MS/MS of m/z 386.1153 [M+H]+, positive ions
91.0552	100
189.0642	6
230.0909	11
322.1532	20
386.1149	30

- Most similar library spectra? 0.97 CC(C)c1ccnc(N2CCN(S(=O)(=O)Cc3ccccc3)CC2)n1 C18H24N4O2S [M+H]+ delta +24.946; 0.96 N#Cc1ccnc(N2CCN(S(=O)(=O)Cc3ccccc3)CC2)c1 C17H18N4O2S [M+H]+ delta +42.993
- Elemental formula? C17H18F3N3O2S
- Can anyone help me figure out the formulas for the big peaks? 230.0909 C10H11F3N3+, 189.0642 C8H8F3N2+
- Going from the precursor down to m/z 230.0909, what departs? C7H8O2S
- Candidate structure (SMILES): c1ccccc1CS(=O)(=O)N1CCN(c2ccc(C(F)(F)F)cn2)CC1
- Which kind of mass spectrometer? Bruker timsTOF Pro 2
- Collision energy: 20/40/60 eV combined
- Collision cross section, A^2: 181.3
